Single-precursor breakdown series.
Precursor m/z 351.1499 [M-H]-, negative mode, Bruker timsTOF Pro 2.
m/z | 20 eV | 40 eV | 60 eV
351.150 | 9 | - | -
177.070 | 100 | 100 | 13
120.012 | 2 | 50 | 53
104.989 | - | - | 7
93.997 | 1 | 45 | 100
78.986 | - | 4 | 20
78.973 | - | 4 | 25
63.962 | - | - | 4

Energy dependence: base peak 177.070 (C6H13N2O2S-) at low CE -> 93.997 (CH4NO2S-) at high CE.
formula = C16H24N4O3S
smiles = CC1CN(C(=O)NC(c2cccnc2)C2CC2)CCN1S(C)(=O)=O
